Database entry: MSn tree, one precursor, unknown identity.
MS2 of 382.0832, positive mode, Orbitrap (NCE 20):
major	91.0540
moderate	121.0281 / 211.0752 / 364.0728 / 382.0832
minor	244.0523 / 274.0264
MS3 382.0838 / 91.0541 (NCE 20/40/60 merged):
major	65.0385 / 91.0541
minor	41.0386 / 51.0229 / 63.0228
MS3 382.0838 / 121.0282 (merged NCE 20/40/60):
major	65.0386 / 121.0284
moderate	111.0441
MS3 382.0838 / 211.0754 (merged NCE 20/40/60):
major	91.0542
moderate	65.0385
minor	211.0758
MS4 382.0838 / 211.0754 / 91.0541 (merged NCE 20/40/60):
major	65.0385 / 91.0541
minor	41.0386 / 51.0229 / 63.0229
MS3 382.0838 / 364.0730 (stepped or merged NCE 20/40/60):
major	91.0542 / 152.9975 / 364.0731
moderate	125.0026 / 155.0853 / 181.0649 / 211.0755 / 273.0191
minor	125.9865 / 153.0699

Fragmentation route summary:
C21H17ClNO4+, minus C14H10ClNO4 gives C7H7+
C21H17ClNO4+, minus C14H12ClNO2 gives C7H5O2+
C21H17ClNO4+, minus C7H6ClNO2 gives C14H11O2+, minus C7H4O2 gives C7H7+
C21H17ClNO4+, minus H2O gives C21H15ClNO3+
{"adduct": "[M+H]+", "formula": "C21H16ClNO4", "smiles": "O=C(Nc1ccc(Cl)c(C(=O)O)c1)c1ccc(OCc2ccccc2)cc1"}
